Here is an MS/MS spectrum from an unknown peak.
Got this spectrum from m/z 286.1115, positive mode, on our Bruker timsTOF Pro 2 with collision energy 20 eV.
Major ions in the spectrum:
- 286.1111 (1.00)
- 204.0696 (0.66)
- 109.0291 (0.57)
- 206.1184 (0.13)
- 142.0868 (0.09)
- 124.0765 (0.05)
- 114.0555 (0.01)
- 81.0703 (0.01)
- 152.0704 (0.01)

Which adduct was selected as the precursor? [M+H]+. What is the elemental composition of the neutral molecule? C13H19NO4S. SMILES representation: Cc1ccc(C(=O)N2CCCC(S(C)(=O)=O)CC2)o1.
